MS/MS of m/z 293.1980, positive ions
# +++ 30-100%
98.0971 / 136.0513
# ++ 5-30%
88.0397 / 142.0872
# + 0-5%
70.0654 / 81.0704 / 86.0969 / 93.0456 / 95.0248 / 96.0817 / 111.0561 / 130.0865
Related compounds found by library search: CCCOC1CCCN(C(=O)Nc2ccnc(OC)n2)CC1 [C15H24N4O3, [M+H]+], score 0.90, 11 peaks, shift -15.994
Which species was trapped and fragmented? [M+H]+
Possible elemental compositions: C15H24N4O2 (+2.7 ppm), C13H29N2O3P (-2.9 ppm), C14H29ClN2O2 (-3.5 ppm); 11 CHNOPSFCl formulas within 10 ppm
Formula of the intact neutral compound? C15H24N4O2
Which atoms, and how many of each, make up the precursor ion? C15H25N4O2+
Major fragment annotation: 142.0872 C7H12NO2+; 136.0513 C6H6N3O+; 111.0561 C5H7N2O+; 98.0971 C6H12N+
Structural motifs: urea; pyrimidine
Translate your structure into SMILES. CCCOC1CCCN(C(=O)Nc2ccnc(C)n2)CC1
MS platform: Bruker timsTOF Pro 2
Collision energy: 40 eV
CCS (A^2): 172.9
